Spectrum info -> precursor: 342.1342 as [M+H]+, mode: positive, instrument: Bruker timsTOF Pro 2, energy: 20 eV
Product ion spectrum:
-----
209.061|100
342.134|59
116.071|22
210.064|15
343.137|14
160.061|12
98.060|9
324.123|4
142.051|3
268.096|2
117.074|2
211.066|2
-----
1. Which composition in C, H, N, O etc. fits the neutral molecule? C19H19NO5
2. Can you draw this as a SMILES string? Cc1c(C(=O)N2CC(O)C(O)C(O)C2)oc2c1ccc1ccccc12
